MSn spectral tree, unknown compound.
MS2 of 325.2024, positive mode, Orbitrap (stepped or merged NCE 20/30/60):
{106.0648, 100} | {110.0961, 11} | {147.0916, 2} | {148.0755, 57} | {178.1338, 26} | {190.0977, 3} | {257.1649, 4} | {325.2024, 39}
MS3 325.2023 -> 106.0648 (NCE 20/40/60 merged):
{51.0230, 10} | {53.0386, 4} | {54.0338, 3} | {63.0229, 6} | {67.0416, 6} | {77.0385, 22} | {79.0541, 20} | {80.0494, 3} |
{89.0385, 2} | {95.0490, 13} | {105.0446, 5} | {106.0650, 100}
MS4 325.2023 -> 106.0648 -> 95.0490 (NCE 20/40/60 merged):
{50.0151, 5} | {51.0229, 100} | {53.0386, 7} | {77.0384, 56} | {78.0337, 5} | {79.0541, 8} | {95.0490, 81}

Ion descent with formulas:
C19H25N4O+ -(C12H17N3O)-> C7H8N+
- Ionization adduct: [M+H]+
- What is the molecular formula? C19H24N4O
- Propose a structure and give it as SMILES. CC(=O)Nc1ccc(CN2C3CCC2CC(n2cccn2)C3)cc1
